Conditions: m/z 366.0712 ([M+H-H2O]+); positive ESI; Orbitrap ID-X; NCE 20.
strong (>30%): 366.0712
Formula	C16H15F2N3O4S
